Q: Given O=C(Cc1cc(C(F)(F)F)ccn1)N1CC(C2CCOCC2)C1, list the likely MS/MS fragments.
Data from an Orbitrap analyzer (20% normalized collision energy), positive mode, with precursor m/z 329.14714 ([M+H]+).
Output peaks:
≤ 5 %:
95.08521 [C7H11+]	178.04745	206.04242
5–30 %:
188.03180 [C8H5F3NO+]	217.05843 [C9H8F3N2O+]
> 30 %:
142.12249 [C8H16NO+]	329.14689 [C16H20F3N2O2+]
